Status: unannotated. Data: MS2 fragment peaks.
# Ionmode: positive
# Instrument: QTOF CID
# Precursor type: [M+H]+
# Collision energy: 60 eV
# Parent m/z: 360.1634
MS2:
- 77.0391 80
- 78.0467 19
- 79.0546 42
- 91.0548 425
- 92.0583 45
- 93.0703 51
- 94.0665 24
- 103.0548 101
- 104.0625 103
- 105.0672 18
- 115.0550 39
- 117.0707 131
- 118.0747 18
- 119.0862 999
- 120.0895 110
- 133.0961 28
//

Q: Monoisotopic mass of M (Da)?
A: 359.1555
Q: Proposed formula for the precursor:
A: C20H26NO3S+
Q: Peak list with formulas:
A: 119.0862 C9H11+; 117.0707 C9H9+; 91.0548 C7H7+
Q: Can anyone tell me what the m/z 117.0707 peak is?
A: C9H9+
Q: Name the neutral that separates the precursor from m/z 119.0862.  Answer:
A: C11H15NO3S
Q: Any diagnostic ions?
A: 91.0548 = benzyl/tropylium, 77.0391 = phenyl
Q: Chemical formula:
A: C20H25NO3S
Q: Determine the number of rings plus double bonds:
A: 9
Q: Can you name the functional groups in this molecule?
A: amide; sulfone; benzene ring
Q: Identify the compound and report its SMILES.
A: c1(CS(=O)(=O)CC(=O)Nc2cccc(C(C)C)c2)cc(C)ccc1C
Q: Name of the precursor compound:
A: 2-[(2,5-dimethylphenyl)methanesulfonyl]-N-[3-(propan-2-yl)phenyl]acetamide
